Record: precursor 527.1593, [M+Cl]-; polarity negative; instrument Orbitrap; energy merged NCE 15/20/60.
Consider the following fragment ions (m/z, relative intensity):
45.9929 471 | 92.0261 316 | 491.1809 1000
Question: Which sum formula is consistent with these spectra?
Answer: C27H28N2O7
Question: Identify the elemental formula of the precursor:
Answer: C27H28ClN2O7-
Question: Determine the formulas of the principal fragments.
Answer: 491.1809 C27H27N2O7-; 45.9929 NO2-
Question: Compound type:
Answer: Hydropyridines
Question: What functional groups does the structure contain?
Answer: ester; methoxy; nitro; benzene ring
Question: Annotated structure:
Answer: COCCOC(=O)C1=C(C)NC(C)=C(C(=O)OCC=Cc2ccccc2)C1c1cccc([N+](=O)[O-])c1
Question: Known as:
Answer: cilnidipine
